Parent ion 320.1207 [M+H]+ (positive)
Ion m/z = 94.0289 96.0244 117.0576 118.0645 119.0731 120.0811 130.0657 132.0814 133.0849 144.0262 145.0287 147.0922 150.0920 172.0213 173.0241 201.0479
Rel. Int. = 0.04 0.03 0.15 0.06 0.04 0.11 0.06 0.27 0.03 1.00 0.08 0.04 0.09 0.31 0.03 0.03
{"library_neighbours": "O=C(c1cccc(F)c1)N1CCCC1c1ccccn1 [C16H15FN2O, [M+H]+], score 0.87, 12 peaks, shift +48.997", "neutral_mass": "319.1132", "candidate_formulas": "C16H15F2N3O2 (+0.6 ppm), C21H18ClN (+2.0 ppm), C11H21F3NO4P (-8.2 ppm); 52 CHNOPSFCl formulas within 10 ppm", "formula": "C16H15F2N3O2", "smiles": "O=C(c1ccc(OC(F)F)cn1)N1CCC(c2ccccn2)C1", "instrument": "Bruker timsTOF Pro 2", "collision_energy": "40 eV", "ccs": "168.3"}
